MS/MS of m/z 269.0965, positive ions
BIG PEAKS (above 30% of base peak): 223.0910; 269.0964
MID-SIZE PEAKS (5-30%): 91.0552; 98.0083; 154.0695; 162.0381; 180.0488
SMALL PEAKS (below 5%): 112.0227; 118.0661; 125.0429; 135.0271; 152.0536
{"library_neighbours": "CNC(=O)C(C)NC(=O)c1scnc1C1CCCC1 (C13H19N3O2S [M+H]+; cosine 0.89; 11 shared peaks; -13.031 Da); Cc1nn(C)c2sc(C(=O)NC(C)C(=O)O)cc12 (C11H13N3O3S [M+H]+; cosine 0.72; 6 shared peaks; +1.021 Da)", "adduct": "[M+H]+", "formula": "C12H16N2O3S", "precursor_ion": "C12H17N2O3S+", "groups": "carboxylic acid; amide; thiazole", "smiles": "CC(NC(=O)c1scnc1C1CCCC1)C(=O)O", "name": "(2S)-2-[(4-cyclopentyl-1,3-thiazol-5-yl)formamido]propanoic acid", "instrument": "Bruker timsTOF Pro 2", "collision_energy": "20/40/60 eV combined", "ccs": "162.2"}
